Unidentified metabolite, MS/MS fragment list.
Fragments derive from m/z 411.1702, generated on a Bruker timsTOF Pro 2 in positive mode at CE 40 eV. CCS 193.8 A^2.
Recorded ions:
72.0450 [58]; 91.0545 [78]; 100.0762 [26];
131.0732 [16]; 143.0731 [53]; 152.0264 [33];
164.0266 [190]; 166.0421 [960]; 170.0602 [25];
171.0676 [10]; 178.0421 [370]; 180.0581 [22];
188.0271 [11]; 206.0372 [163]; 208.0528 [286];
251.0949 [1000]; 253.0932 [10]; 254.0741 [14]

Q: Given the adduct [M+H]+, what is the neutral mass? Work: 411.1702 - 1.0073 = 410.1629 Da.
Formula: C21H23ClN6O, +1.8 ppm, RDBE 13 (one of 149 candidates at 10 ppm).
Peak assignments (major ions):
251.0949 C13H16ClN2O+, loss of C8H8N4
208.0528 C11H11ClNO+, loss of C10H13N5
178.0421 C10H9ClN+, loss of C11H15N5O
166.0421 C9H9ClN+, loss of C12H15N5O
164.0266 C9H7ClN+, loss of C12H17N5O
Substructure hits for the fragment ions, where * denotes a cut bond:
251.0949 *CN1CC(CC(=O)N(C)C)c2cc(Cl)ccc21
178.0421 *CC1CN(C*)c2ccc(Cl)cc21
So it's c1cc2c(cc1Cl)C(CC(=O)N(C)C)CN2Cc1nnnn1Cc1ccccc1, which fits C21H23ClN6O.
Closely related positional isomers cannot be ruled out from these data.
